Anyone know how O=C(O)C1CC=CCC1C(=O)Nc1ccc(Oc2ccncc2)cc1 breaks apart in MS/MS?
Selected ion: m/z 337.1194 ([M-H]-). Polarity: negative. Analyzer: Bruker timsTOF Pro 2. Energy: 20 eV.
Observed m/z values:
107.050 : 4 "C7H7O-" | 133.029 : 2 "C8H5O2-" | 151.040 : 58 "C8H7O3-" | 185.072 : 32 "C11H9N2O-" | 291.114 : 3 "C18H15N2O2-" | 293.130 : 45 "C18H17N2O2-" | 319.108 : 30 "C19H15N2O3-" | 337.119 : 100 "C19H17N2O4-"
Collision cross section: 188.1
